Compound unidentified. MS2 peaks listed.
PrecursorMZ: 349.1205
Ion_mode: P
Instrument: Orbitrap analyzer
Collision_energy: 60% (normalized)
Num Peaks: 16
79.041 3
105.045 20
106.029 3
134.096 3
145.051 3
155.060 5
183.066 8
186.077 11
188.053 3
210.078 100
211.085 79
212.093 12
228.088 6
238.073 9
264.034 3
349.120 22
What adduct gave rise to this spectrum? [M+H]+
Neutral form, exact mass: 348.1135
What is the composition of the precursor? C18H14FN6O+
Annotate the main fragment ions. 238.073 C12H8N5O+, 212.093 C11H10N5+, 210.078 C11H8N5+
What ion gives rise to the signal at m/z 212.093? C11H10N5+
Loss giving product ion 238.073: C6H6FN
Give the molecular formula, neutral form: C18H13FN6O
Unsaturation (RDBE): 15
Substructures: amide, benzene ring, pyridine, pyrimidine, aryl fluoride
Top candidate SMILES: c1(-c2nc3ncc(C(=O)Nc4ccc(F)cc4)c(C)n3n2)cccnc1
